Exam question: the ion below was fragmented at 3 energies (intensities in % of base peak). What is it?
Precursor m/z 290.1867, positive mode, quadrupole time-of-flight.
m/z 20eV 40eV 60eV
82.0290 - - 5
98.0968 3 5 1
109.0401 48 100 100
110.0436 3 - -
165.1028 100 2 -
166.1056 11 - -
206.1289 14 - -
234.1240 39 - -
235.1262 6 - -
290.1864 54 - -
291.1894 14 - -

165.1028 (C9H13N2O+) rules the low-energy spectrum, and 109.0401 (C5H5N2O+) rules the high-energy one.
{"adduct": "[M+H-NH3]+", "fragments": "234.1240 C12H16N3O2+; 206.1289 C11H16N3O+; 165.1028 C9H13N2O+; 109.0401 C5H5N2O+", "formula": "C16H26N4O2", "smiles": "Cc1c(C(=O)N(CC(N)=O)C2CCCC2)cnn1C(C)(C)C"}
